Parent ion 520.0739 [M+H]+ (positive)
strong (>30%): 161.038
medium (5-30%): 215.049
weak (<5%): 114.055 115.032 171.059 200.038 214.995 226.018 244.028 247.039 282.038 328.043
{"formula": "C16H21N7O7S3", "precursor_ion": "C16H22N7O7S3+", "fragments": "161.038 C5H9N2O2S+", "class": "Lactams / Beta lactams", "groups": "carboxylic acid, amide, lactam, methoxy, primary amine, thioether", "smiles": "COC1(NC(=O)CSCC(N)C(=O)O)C(=O)N2C(C(=O)O)=C(CSc3nnnn3C)CSC21", "name": "Cefminox", "instrument": "Orbitrap ID-X", "collision_energy": "20% (normalized)"}
